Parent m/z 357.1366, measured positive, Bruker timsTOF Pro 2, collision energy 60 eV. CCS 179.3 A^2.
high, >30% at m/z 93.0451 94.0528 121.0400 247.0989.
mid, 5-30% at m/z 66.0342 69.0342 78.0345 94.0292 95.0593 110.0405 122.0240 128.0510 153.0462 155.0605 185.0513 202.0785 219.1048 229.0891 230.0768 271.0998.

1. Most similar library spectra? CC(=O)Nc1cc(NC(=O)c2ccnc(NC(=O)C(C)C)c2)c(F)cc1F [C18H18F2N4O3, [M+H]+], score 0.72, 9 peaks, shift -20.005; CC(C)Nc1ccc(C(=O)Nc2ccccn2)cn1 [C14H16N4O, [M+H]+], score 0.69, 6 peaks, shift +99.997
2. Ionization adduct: [M+H]+
3. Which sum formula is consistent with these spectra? C18H17FN4O3
4. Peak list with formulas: 271.0998 C14H12FN4O+; 247.0989 C12H12FN4O+; 229.0891 C12H10FN4+; 121.0400 C6H5N2O+; 110.0405 C6H5FN+; 94.0528 C5H6N2+; 93.0451 C5H5N2+; 66.0342 C4H4N+
5. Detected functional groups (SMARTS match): amide, benzene ring, pyridine, aryl fluoride
6. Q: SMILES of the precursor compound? CC(=O)Nc1cc(NC(=O)c2ccnc(NC(=O)C3CC3)c2)ccc1F
